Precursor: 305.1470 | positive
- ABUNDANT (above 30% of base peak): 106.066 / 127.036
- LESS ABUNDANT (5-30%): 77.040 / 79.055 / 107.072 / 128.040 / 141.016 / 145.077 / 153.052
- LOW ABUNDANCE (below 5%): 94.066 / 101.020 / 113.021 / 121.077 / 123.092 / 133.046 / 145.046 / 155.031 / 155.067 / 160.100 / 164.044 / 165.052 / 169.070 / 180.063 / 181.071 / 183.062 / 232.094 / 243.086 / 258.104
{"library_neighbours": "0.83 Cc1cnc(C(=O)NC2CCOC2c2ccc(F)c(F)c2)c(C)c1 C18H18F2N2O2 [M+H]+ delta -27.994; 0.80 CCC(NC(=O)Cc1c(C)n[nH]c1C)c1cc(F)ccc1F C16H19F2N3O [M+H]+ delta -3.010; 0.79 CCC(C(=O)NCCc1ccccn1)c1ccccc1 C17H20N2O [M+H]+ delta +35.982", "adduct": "[M+H]+", "formula": "C17H18F2N2O", "smiles": "Cc1ccc(CNC2CCOC2c2ccc(F)c(F)c2)nc1", "instrument": "Bruker timsTOF Pro 2", "collision_energy": "40 eV", "ccs": "165.8"}
